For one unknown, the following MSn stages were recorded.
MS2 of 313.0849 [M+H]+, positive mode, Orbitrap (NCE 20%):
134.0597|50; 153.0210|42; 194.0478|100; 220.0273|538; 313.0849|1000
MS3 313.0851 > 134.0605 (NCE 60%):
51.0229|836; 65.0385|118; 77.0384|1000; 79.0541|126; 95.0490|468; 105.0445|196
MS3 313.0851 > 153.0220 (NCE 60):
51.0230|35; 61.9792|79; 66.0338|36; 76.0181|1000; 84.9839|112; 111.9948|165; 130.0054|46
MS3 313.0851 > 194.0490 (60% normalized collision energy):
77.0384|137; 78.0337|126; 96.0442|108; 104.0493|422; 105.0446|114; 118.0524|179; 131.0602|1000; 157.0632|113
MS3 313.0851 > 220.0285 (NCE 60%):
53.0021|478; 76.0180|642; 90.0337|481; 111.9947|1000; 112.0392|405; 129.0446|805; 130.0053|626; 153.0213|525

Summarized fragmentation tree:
C16H14ClN4O+ -(C7H5NO)-> C9H9ClN3+
C16H14ClN4O+ -(C6H7N)-> C10H7ClN3O+
MolecularFormula: C16H13ClN4O
Structure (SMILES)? Cc1c(C(=O)Nc2ccccc2)cnn1-c1cccnc1Cl
